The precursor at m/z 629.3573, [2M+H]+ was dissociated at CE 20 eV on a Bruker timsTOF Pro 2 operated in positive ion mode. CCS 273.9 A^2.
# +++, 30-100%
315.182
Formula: C17H22N4O2
Precursor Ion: C34H45N8O4+
Rdbe: 9
